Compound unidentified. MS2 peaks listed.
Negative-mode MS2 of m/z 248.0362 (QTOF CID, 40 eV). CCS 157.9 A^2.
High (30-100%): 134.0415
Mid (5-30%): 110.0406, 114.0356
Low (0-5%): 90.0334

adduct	[M-H]-
formula	C12H8FNO4
groups	carboxylic acid, amide, benzene ring, furan, aryl fluoride
smiles	O=C(O)c1coc(C(=O)Nc2cccc(F)c2)c1
